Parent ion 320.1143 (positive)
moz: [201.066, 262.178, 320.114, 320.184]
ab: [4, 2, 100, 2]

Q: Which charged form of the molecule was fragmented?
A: [M+H]+
Q: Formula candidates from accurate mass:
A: C17H13N5O2 (+0.3 ppm), C13H18FNO7 (+0.9 ppm), C10H23Cl2N3O4 (+1.4 ppm), C9H23ClN3O5P (+2.0 ppm), C8H19ClFN5O5 (+3.6 ppm); 26 CHNOPSFCl formulas within 5 ppm
Q: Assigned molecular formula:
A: C17H13N5O2
Q: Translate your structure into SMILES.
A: Cc1c[nH]c(=O)n1-c1ccc(-c2nc(-c3cccnc3)no2)cc1
Q: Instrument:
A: Orbitrap ID-X
Q: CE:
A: 15% (normalized)
